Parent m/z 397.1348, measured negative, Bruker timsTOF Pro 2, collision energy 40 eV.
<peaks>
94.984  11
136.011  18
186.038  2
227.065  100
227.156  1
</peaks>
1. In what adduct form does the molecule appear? [M-H]-
2. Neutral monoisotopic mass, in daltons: 398.1413
3. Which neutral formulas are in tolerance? C20H22N4O3S (+2.0 ppm), C12H23F5N4O3S (+2.4 ppm), C12H23FN6O6S (+9.3 ppm); 146 CHNOPSFCl formulas within 10 ppm
4. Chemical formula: C20H22N4O3S
5. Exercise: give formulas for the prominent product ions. 227.065 C13H11N2S-, 136.011 C6H4N2S-
6. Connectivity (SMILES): COC(=O)N1CCC(NC(=O)c2cc3c(C)nn(-c4ccccc4C)c3s2)C1
